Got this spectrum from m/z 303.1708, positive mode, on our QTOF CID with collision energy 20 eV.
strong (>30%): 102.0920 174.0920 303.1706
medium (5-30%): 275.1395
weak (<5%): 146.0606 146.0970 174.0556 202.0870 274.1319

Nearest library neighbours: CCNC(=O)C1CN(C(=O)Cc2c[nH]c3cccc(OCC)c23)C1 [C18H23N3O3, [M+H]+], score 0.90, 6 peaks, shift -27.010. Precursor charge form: [M+H]+. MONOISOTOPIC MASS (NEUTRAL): 302.1630. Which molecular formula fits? C17H22N2O3. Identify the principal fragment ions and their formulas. 275.1395 C15H19N2O3+, 274.1319 C15H18N2O3+, 174.0920 C11H12NO+, 102.0920 C5H12NO+. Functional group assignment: amide, benzene ring, indole. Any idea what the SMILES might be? C(C)Oc1cccc2[nH]cc(CC(=O)N3CC(OCC)C3)c12.
